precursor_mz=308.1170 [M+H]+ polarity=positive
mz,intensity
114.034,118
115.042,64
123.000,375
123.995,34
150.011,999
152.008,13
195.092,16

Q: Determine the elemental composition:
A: C15H18ClN3O2
Q: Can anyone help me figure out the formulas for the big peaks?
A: 150.011 C8H5ClN+, 123.000 C7H4Cl+, 115.042 C8H5N+, 114.034 C8H4N+
Q: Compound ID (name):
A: 1-[(2-chloro-4-cyanophenyl)methyl]-2-(methoxymethyl)pyrrolidine-2-carboxamide
Q: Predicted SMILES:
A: C(c1ccc(C#N)cc1Cl)N1CCCC1(COC)C(N)=O
Q: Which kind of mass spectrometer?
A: Bruker timsTOF Pro 2
Q: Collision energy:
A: 60 eV
